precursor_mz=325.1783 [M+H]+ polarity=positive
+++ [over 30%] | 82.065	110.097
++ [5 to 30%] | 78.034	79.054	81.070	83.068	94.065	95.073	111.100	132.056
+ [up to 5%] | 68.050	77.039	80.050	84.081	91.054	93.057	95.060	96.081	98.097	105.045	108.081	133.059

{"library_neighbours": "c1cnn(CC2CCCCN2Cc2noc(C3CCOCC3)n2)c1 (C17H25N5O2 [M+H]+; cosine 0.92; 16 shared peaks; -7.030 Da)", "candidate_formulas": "C9H22ClFN10 (+2.7 ppm), C17H20N6O (+3.6 ppm), C9H21F5N6O (+4.1 ppm), C13H26ClFN4O2 (-5.6 ppm), C18H25FO4 (-8.2 ppm); 33 CHNOPSFCl formulas within 10 ppm", "formula": "C17H20N6O", "smiles": "c1cncc(-c2noc(CN3CCCCC3Cn3cccn3)n2)c1", "instrument": "Bruker timsTOF Pro 2", "collision_energy": "60 eV", "ccs": "179.1"}
